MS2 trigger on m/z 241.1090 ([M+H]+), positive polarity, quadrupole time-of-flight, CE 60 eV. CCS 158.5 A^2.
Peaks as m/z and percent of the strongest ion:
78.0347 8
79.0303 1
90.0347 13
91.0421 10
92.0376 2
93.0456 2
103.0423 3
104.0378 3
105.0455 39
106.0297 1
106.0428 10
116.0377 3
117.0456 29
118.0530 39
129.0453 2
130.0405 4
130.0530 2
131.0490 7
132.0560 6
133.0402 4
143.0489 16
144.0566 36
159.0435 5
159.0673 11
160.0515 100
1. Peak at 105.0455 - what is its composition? C6H5N2+
2. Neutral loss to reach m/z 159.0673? C5H6O
3. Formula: C13H12N4O
4. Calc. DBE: 10
5. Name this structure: 5-cyclobutyl-3-{1H-pyrrolo[2,3-b]pyridin-4-yl}-1,2,4-oxadiazole
6. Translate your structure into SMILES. c1cc(-c2noc(C3CCC3)n2)c2cc[nH]c2n1
